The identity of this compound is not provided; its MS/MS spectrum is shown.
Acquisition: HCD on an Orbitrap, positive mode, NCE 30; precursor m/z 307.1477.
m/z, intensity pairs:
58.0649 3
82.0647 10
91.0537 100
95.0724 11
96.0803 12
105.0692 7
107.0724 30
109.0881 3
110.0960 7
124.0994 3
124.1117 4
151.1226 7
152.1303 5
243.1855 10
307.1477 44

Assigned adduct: [M+H-H2O]+. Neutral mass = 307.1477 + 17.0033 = 324.1510 Da.
21 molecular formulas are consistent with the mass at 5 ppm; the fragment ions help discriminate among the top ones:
C14H18F2N6O -0.1 ppm, 95%
C16H24N2O3S +0.7 ppm, 100%
C9H24N8OS2 -1.4 ppm, 95%
C13H25FN2O4S -2.8 ppm, 100%
Equal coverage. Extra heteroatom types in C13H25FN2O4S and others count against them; C16H24N2O3S stands (+0.7 ppm, RDBE 6).
Assign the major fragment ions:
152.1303 C9H16N2+, loss of C7H7O2S
151.1226 C9H15N2+, loss of C7H8O2S
110.0960 C7H12N+, loss of C9H11NO2S
107.0724 C7H9N+, loss of C9H14NO2S
105.0692 C8H9+, loss of C8H14N2O2S
96.0803 C6H10N+, loss of C10H13NO2S
95.0724 C6H9N+, loss of C10H14NO2S
91.0537 C7H7+, loss of C9H16N2O2S; benzyl/tropylium
82.0647 C5H8N+, loss of C11H15NO2S
Candidate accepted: O=S(=O)(Cc1ccccc1)N1CCN(CC(O)C2CC2)CC1, C16H24N2O3S.
